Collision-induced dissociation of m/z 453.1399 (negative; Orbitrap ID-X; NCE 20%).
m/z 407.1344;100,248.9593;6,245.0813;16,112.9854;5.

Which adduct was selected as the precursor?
[M+HCOO]-
Empirical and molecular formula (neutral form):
C20H24O9
Calculate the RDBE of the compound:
9
Compound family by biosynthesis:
Polyketides; Naphthalenes
Can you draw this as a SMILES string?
COc1cc(OC2OC(CO)C(O)C(O)C2O)cc2cc(C)c(C(C)=O)c(O)c12
Proposed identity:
Tinnevellin glucoside
